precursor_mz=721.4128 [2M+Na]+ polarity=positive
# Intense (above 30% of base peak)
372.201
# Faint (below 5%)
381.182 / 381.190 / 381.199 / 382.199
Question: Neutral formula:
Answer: C17H27N5O3
Question: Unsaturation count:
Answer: 7
Question: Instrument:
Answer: Bruker timsTOF Pro 2
Question: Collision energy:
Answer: 20 eV
Question: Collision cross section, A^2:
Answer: 258.7
